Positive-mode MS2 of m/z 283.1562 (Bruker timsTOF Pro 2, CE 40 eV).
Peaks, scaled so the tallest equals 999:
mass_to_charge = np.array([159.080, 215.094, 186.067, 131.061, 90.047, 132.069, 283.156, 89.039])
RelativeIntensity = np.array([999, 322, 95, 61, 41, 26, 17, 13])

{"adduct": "[M+H]+", "formula": "C16H18N4O", "smiles": "O=C(Cc1ccc(-n2cnnc2)cc1)N1CCC1C1CC1"}
